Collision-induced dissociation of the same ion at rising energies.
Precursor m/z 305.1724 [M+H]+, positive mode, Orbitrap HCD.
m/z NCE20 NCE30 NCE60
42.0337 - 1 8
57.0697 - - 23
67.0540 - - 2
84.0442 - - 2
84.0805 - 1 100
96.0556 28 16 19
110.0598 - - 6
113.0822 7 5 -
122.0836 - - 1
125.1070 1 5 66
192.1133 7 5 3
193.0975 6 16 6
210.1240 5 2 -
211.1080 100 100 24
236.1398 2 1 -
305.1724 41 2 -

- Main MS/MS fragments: 193.0975 C10H13N2O2+; 125.1070 C7H13N2+; 96.0556 C4H6N3+; 57.0697 C4H9+
- Neutral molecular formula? C14H20N6O2
- SMILES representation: Cc1nc(C(C)(C)C)[nH]c(=O)c1C(=O)NC(C)c1ncn[nH]1
